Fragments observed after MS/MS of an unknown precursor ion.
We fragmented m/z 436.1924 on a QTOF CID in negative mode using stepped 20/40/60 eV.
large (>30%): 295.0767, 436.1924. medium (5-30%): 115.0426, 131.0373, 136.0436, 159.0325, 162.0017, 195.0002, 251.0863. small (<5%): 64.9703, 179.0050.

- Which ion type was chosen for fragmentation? [M-H]-
- Provide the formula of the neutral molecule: C21H31N3O5S
- Substructures: amide, sulfonamide, benzene ring, piperidine
- Write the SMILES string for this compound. CCN(CC)S(=O)(=O)c1cccc(C(=O)NCC(=O)N2CCCC3COCCC32)c1
- Identify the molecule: 3-(diethylsulfamoyl)-N-(2-{octahydro-1H-pyrano[4,3-b]pyridin-1-yl}-2-oxoethyl)benzamide
